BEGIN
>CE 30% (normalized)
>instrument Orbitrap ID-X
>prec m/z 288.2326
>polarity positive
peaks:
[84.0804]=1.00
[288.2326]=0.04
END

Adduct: [M+H]+
Formula: C19H29NO
Rdbe: 6
Class: Amines
Name: PROCYCLIDINE
Smiles: OC(CCN1CCCC1)(c1ccccc1)C1CCCCC1
